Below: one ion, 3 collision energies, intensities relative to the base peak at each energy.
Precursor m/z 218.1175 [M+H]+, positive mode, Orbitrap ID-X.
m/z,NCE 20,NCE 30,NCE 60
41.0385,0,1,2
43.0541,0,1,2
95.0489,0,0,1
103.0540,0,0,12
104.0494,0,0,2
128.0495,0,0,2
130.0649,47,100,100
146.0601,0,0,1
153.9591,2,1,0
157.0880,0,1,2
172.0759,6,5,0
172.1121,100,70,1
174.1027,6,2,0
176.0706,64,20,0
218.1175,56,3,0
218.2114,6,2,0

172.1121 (C12H14N+) is most intense at low collision energy but is overtaken by 130.0649 (C9H8N+) at high collision energy.
Q: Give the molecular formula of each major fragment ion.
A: 176.0706 C10H10NO2+, 172.1121 C12H14N+, 130.0649 C9H8N+
Q: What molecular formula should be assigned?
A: C13H15NO2
Q: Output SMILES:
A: CC(C)n1cc(CC(=O)O)c2ccccc21
